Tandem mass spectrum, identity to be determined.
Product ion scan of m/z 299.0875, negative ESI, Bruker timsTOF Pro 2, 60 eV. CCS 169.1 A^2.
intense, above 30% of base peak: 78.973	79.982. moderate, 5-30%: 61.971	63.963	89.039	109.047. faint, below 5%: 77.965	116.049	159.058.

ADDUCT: [M-H]-
NEUTRAL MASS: 300.0944
PRECURSOR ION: C13H16FN2O3S-
FORMULA: C13H17FN2O3S
RDBE: 6
SMILES: Cc1cccc(C(=O)N2CCCC(S(N)(=O)=O)C2)c1F
